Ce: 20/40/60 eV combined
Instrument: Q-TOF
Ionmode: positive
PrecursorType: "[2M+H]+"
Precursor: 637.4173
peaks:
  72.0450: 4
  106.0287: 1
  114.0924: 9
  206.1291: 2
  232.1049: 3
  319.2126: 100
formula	C17H26N4O2
smiles	CCN(C(=O)N1CCCN(C(=O)c2ccncc2)CC1)C(C)C
